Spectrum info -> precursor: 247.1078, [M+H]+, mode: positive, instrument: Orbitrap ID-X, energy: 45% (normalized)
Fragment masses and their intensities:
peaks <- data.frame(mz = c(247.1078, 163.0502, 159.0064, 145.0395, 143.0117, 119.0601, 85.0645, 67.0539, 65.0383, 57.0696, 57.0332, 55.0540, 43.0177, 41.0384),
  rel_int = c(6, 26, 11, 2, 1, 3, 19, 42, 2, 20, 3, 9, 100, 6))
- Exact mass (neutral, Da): 246.1004
- Ion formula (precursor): C13H15N2O3+
- Exercise: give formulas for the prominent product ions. 163.0502 C8H7N2O2+, 67.0539 C5H7+, 43.0177 C2H3O+
- Which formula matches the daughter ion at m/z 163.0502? C8H7N2O2+
- Name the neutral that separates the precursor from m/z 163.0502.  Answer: C5H8O
- Notable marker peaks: 57.0696 = butyl cation
- Determine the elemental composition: C13H14N2O3
- What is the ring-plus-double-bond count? 8
- Functional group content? carboxylic acid; benzene ring; imidazole
- Report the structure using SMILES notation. O=C(O)c1ccc2c(c1)ncn2CC1CCCO1
